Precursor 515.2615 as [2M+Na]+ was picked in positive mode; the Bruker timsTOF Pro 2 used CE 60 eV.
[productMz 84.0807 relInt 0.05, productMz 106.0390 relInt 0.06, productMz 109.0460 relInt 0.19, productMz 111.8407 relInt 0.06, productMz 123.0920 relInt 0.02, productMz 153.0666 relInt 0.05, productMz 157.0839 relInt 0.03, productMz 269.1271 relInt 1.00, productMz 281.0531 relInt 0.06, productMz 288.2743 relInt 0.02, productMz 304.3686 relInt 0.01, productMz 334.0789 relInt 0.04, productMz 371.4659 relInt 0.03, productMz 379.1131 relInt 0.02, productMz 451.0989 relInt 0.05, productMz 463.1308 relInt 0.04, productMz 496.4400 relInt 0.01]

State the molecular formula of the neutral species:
C14H18N2O2
2D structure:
NCC1CCN(C(=O)C2COc3ccccc32)C1
